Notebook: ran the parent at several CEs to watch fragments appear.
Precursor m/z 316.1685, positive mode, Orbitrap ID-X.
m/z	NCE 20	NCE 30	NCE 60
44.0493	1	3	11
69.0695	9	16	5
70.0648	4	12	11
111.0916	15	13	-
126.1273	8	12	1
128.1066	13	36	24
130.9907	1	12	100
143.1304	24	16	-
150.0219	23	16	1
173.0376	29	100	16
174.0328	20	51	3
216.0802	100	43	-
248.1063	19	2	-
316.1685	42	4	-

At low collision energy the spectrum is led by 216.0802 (C8H14N3O2S+); at high energy, 130.9907 (C3H3N2O2S+) takes over.
Question: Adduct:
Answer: [M+H]+
Question: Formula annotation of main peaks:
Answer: 248.1063 C9H18N3O3S+, 216.0802 C8H14N3O2S+, 174.0328 C5H8N3O2S+, 173.0376 C6H9N2O2S+, 150.0219 C4H8NO3S+, 143.1304 C8H17NO+, 130.9907 C3H3N2O2S+, 128.1066 C7H14NO+
Question: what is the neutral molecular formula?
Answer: C14H25N3O3S
Question: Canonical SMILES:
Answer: CC(C)C1CN(S(=O)(=O)c2cnn(C(C)C)c2)CCCO1
